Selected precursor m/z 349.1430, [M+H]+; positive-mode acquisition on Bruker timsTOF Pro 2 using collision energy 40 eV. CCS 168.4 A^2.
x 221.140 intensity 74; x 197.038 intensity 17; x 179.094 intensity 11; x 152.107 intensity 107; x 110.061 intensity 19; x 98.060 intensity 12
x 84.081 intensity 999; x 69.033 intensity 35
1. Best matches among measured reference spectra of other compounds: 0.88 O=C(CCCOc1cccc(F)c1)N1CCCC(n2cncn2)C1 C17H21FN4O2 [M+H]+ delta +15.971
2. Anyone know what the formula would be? C17H21ClN4O2
3. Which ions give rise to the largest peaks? 221.140 C11H17N4O+; 152.107 C9H14NO+; 84.081 C5H10N+
4. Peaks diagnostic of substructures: 84.081 = tetrahydropyridinium (piperidine type)
5. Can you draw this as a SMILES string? O=C(CCCOc1ccccc1Cl)N1CCCC(n2cncn2)C1
